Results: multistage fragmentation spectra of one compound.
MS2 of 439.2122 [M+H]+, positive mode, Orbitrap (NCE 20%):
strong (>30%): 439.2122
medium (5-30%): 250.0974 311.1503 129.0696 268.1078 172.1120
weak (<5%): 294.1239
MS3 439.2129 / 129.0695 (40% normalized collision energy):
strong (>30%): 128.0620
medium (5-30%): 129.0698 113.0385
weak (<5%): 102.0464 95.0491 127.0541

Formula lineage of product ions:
C27H27N4O2+, minus C17H18N4O2 gives C10H9+
Identify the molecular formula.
C27H26N4O2
Canonical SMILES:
Cc1nn(C)c2nc(-c3ccccc3)cc(C(=O)N3CCOC4(CCc5ccccc54)C3)c12
